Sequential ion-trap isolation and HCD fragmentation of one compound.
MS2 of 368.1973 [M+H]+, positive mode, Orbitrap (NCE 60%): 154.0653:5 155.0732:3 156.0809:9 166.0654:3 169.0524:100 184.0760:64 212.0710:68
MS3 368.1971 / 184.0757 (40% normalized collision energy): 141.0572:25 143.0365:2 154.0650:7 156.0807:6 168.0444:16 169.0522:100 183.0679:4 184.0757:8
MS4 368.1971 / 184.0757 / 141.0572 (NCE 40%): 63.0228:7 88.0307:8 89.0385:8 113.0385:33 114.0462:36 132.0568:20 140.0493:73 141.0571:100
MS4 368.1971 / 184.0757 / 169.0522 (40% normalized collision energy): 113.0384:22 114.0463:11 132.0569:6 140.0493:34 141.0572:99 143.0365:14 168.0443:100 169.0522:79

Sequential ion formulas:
C21H26N3O3+, minus C9H16N2O2 gives C12H10NO+, minus C2H3O gives C10H7N+
C21H26N3O3+, minus C9H16N2O2 gives C12H10NO+, minus CH3 gives C11H7NO+
Deduce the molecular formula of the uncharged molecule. C21H25N3O3
Structure, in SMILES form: COc1ccc(C(=O)N2CCC(N(C)C(C)=O)CC2)cc1-c1ccccn1
